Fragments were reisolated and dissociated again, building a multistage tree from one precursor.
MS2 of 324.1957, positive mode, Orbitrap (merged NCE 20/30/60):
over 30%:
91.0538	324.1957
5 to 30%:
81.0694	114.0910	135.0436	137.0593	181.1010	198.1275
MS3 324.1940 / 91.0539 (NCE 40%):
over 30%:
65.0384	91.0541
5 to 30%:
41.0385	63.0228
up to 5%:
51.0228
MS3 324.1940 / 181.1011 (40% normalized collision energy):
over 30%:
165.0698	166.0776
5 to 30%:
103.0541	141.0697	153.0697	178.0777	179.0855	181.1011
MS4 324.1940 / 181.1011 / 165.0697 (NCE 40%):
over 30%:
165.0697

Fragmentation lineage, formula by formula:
C21H26NO2+, minus C14H19NO2 gives C7H7+
C21H26NO2+, minus C7H13NO2 gives C14H13+, minus CH4 gives C13H9+
{"adduct": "[M+H]+", "formula": "C21H25NO2", "smiles": "O=C(O)C1CCC(N(Cc2ccccc2)Cc2ccccc2)CC1"}
